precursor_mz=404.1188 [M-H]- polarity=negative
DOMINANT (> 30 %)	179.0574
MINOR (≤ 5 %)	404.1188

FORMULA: C18H17F2N5O4
PRECURSOR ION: C18H16F2N5O4-
FRAGMENTS: 179.0574 C7H7N4O2-
GROUPS: amide; imide; urea; benzene ring; imidazole
SMILES: Cn1ccnc1C1(CNC(=O)c2ccc(OC3CC3(F)F)cc2)NC(=O)NC1=O
INSTRUMENT: Orbitrap ID-X
COLLISION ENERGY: NCE 20
